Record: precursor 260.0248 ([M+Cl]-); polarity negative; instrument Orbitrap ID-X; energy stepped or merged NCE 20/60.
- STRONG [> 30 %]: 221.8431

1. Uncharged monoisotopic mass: 225.0557
2. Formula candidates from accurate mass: C11H12ClNO2 (-1.1 ppm), C9H8FN3O3 (+1.9 ppm), C6H13Cl2N5 (+2.7 ppm); 6 CHNOPSFCl formulas within 5 ppm
3. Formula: C11H12ClNO2
